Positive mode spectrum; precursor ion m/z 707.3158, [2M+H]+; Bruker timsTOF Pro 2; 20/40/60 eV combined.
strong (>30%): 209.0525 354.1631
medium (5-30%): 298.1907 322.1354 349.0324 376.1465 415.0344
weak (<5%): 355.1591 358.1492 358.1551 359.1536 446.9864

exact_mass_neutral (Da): 353.1551
Chemical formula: C17H21F2N3O3
Elemental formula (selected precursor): C34H43F4N6O6+
Main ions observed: 209.0525 C10H7F2N2O+
Write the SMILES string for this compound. COC1(CO)CCCN(C(=O)c2ccc3c(c2)nc(C(F)F)n3C)C1
Title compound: {1-[2-(difluoromethyl)-1-methyl-1H-1,3-benzodiazole-5-carbonyl]-3-methoxypiperidin-3-yl}methanol
